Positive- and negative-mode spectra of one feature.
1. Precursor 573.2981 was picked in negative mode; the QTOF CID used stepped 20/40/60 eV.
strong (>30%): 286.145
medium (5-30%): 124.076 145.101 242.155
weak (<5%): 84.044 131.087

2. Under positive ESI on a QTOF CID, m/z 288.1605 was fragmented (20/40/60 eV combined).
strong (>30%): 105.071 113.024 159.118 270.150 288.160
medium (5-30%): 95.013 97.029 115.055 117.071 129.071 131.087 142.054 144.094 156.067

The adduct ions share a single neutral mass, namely 287.1527 from 573.2981 as [2M-H]-, 287.1532 from 288.1605 as [M+H]+.
Formula	C17H21NO3
Fragments	from the [2M-H]- precursor, 286.145 C17H20NO3-, 242.155 C16H20NO-, 145.101 C11H13-, 124.076 C7H10NO-, 84.044 C4H6NO-
Smiles	C1(C(=O)O)(C(=O)N2CC(c3ccccc3C)CC2C)CC1
